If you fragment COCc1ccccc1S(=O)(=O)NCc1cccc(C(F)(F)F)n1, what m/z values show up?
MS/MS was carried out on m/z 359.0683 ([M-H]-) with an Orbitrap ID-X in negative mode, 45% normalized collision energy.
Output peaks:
{"msms": [[63.962, 48, "O2S-"], [64.970, 68, "HO2S-"], [68.995, 15, "CF3-"], [91.055, 17, "C7H7-"], [102.034, 12], [116.050, 15], [121.029, 19], [126.016, 28, "C6H2F2N-"], [141.001, 8, "C6H5O2S-"], [146.022, 49, "C6H3F3N-"], [156.012, 13, "C6H6NO2S-"], [160.037, 81, "C7H5F3N-"], [168.996, 38, "C7H5O3S-"], [173.033, 8, "C7H4F3N2-"], [175.048, 8, "C7H6F3N2-"], [184.007, 11, "C7H6NO3S-"], [185.028, 100], [261.064, 13], [263.079, 13], [359.068, 8, "C15H14F3N2O3S-"]]}
